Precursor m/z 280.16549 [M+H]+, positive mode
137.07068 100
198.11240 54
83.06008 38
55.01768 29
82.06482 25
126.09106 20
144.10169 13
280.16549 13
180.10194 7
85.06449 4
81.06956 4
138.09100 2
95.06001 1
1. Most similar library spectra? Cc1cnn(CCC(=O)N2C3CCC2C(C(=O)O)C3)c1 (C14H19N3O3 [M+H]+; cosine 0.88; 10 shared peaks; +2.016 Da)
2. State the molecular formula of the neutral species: C14H21N3O3
3. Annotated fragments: 198.11240 C10H16NO3+, 137.07068 C7H9N2O+, 83.06008 C4H7N2+, 82.06482 C5H8N+, 55.01768 C3H3O+
4. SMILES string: Cc1cnn(CCC(=O)N2CCC(CC(=O)O)CC2)c1
5. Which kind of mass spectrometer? Orbitrap ID-X
6. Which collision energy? stepped or merged NCE 20/30/60
